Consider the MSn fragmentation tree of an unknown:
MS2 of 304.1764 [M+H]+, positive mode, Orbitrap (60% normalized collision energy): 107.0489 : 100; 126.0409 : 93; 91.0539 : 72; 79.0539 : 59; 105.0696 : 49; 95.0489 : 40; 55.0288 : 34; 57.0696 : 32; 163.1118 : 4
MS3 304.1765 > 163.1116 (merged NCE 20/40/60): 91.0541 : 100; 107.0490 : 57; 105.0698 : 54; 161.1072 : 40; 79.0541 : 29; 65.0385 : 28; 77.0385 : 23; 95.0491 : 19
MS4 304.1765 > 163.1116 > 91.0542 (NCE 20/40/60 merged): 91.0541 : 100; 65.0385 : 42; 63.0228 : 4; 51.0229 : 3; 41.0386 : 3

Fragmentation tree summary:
C15H22N5O2+ -(C4H7N5O)-> C11H15O+ -(C4H8O)-> C7H7+
FORMULA	C15H21N5O2
NAME	2-[4-(butan-2-yl)phenoxy]-N-(2-ethyl-2H-tetrazol-5-yl)acetamide
SMILES	CCC(C)c1ccc(OCC(=O)Nc2nnn(CC)n2)cc1
